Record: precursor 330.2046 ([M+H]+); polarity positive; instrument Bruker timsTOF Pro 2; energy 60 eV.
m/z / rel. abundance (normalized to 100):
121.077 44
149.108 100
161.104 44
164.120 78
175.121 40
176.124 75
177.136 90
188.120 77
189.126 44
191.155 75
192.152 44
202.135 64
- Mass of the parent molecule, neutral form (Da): 329.1964
- PRECURSOR_FORMULA: C16H24N7O+
- Peak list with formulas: 202.135 C12H16N3+, 192.152 C11H18N3+, 191.155 C12H19N2+, 188.120 C11H14N3+, 164.120 C9H14N3+, 149.108 C9H13N2+, 121.077 C7H9N2+
- Deduce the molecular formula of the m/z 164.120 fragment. C9H14N3+
- Loss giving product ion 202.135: C4H8N4O
- Provide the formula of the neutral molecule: C16H23N7O
- What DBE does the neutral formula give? 9
- Substructures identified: amide; aniline nitrogen; pyrimidine
- Tentative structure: n1c(N2CC(n3cc(C(N)=O)nn3)C2)cc(C(C)C)nc1C(C)C
